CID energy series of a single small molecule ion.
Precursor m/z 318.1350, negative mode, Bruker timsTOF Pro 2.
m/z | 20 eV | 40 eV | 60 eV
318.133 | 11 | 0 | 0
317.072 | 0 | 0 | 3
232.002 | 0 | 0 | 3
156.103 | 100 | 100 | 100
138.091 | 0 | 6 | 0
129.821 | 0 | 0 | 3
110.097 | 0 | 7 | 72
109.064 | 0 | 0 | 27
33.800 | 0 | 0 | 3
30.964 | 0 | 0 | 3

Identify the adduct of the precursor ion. [M-H]-. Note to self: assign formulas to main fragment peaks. 156.103 C8H14NO2-, 110.097 C7H12N-, 109.064 C7H9O-. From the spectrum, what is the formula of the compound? C17H21NO5. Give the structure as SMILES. O=C(O)CCC1CCCCN1C(=O)Cc1ccc2c(c1)OCO2.
